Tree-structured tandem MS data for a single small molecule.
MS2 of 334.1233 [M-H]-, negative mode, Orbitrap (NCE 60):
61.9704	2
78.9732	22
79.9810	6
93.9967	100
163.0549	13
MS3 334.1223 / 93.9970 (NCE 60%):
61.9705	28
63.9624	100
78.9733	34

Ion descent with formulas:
C16H20N3O3S-, minus C15H16N2O gives CH4NO2S-
- Which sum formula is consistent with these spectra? C16H21N3O3S
- Structural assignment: NS(=O)(=O)CC1CCCN1C(=O)NC1C2Cc3ccccc3C21
